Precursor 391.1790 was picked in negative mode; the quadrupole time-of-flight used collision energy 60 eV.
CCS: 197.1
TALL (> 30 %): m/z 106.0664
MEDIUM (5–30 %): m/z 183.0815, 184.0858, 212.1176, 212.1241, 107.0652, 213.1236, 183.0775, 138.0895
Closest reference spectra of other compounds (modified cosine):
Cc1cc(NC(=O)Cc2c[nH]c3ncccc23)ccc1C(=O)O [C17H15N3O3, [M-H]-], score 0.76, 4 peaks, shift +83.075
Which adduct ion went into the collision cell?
[M+HCOO]-
Composition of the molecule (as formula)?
C21H22N4O
What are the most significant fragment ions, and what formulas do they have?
212.1176 C13H14N3-; 106.0664 C7H8N-
Best-matching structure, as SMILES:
O=C(Nc1cccc(-c2cn3c(n2)CCCC3)c1)c1cc[nH]c1C1CC1
